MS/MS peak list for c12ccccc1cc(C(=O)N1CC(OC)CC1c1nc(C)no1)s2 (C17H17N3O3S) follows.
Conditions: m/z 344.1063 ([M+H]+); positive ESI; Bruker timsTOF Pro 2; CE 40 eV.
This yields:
above 30% of base peak: 161.006 | 5-30%: 133.011, 163.003 | below 5%: 89.039
